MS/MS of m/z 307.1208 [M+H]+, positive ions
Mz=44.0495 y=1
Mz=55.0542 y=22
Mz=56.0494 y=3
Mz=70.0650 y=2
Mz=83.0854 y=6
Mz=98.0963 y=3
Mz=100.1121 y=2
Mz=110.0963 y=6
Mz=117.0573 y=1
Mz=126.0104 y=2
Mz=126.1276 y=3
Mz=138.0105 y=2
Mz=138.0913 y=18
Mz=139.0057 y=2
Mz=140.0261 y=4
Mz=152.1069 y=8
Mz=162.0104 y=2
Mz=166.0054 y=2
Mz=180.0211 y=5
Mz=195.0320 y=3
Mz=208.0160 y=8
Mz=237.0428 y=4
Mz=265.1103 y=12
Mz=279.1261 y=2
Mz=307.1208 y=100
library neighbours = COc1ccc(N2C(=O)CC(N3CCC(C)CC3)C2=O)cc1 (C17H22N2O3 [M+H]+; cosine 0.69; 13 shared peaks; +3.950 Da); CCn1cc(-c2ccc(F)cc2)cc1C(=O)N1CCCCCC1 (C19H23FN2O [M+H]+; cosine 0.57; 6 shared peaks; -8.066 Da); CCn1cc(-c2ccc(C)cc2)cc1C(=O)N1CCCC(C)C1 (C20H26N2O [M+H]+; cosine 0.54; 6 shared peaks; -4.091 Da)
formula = C16H19ClN2O2
rdbe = 8
smiles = O=C1CC(N2CCCCCC2)C(=O)N1c1ccc(Cl)cc1
name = 3-azepan-1-yl-1-(4-chlorophenyl)pyrrolidine-2,5-dione
instrument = Orbitrap ID-X, MSn scans merged into one pseudo-MS2
collision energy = stepped or merged NCE 20/40/45/60
